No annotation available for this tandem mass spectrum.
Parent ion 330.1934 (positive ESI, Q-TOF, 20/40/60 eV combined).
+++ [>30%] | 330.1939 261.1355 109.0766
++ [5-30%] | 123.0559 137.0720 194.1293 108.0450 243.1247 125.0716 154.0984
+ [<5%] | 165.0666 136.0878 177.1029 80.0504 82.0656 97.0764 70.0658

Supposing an [M+H]+ ion, M works out to 330.1934 - 1.0073 = 329.1861 Da.
Taking C17H23N5O2 from the 25 candidates at 10 ppm (+2.9 ppm error, RDBE 9).
Explained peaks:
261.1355 C13H17N4O2+, loss of C4H7N
194.1293 C10H16N3O+, loss of C7H8N2O
137.0720 C7H9N2O+, loss of C10H15N3O
123.0559 C6H7N2O+, loss of C11H17N3O
109.0766 C6H9N2+, loss of C11H15N3O2
Candidate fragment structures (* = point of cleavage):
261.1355 *Oc1cnccc1CNC(=O)Cn1nc(C)cc1C
194.1293 *NCc1ccncc1OC1CCNC1
137.0720 *C(=O)Cn1nc(C)cc1C
109.0766 *Cn1nc(C)cc1C
Verdict: Cc1cc(C)n(CC(=O)NCc2ccncc2OC2CCNC2)n1 (formula C17H23N5O2).
